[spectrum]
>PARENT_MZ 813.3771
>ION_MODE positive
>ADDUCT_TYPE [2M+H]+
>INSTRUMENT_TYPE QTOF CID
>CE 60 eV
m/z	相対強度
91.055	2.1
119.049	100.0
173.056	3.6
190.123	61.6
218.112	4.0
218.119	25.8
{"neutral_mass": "406.1868", "formula": "C22H25F3N2O2", "fragments": "119.049 C8H7O+", "groups": "amide, benzene ring, trifluoromethyl", "smiles": "Cc1ccccc1C(=O)NC(C(=O)NC(C)c1cccc(C(F)(F)F)c1)C(C)C"}
